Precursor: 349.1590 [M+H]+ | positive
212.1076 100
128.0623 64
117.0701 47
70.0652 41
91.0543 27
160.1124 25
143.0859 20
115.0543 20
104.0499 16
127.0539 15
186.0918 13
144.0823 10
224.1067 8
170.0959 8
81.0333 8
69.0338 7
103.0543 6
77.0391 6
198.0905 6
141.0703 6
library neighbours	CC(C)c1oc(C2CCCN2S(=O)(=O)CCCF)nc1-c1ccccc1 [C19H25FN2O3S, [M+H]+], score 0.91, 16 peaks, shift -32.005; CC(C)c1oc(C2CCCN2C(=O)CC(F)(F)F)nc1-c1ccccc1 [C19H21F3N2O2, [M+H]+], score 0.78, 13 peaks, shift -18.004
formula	C18H24N2O3S
diagnostic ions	77.0391 = phenyl, 70.0652 = pyrrolinium (proline/pyrrolidine immonium)
smiles	C(C)(C)c1oc(C2CCCN2S(=O)(=O)CC)nc1-c1ccccc1
name	2-[1-(ethanesulfonyl)pyrrolidin-2-yl]-4-phenyl-5-(propan-2-yl)-1,3-oxazole
instrument	Bruker timsTOF Pro 2
collision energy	60 eV
ccs	183.2
